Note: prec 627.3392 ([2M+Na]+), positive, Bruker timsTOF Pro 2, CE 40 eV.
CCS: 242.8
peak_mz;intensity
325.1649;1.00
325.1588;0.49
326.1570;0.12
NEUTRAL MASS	302.1743
FORMULA	C16H22N4O2
